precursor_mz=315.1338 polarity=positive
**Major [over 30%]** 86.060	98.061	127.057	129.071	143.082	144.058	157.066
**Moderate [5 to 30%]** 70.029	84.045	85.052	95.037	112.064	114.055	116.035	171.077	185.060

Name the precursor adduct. [M+H]+. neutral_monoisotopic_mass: 314.1267. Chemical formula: C17H18N2O4. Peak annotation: 157.066 C11H9O+; 144.058 C10H8O+; 143.082 C6H11N2O2+; 129.071 C10H9+; 127.057 C10H7+; 98.061 C5H8NO+; 95.037 C5H5NO+; 86.060 C4H8NO+. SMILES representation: NC(=O)C1CN(C(=O)COc2ccc3ccccc3c2)CCO1. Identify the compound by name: 4-[2-(naphthalen-2-yloxy)acetyl]morpholine-2-carboxamide. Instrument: Bruker timsTOF Pro 2. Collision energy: 40 eV. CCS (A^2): 175.8.
